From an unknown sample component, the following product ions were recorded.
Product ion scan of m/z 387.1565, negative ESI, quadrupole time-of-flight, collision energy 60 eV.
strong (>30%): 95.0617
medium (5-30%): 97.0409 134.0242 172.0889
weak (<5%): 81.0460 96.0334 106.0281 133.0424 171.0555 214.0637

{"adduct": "[M-H]-", "formula": "C21H20N6O2", "smiles": "Cc1cc(C)n(-c2ccc(C(=O)Nc3ccc(Oc4cc(C)[nH]n4)cc3)cn2)n1", "name": "6-(3,5-dimethyl-1H-pyrazol-1-yl)-N-{4-[(5-methyl-1H-pyrazol-3-yl)oxy]phenyl}pyridine-3-carboxamide"}
